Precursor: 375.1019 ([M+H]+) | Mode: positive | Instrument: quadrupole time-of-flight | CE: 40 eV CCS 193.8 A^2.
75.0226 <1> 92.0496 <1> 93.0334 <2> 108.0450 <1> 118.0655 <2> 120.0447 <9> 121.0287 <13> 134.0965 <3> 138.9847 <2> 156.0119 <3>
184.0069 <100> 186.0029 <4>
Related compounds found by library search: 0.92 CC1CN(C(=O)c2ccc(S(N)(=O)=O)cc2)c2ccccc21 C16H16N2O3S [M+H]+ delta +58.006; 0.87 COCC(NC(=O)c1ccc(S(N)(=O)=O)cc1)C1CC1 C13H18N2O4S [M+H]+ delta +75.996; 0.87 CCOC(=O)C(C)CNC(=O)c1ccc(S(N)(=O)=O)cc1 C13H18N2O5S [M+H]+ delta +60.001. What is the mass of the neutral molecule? 374.0936. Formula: C18H18N2O5S. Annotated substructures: ester, amide, sulfonamide, benzene ring. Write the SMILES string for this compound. NS(=O)(=O)c1ccc(C(=O)OCC(=O)N2CCCc3ccccc32)cc1.
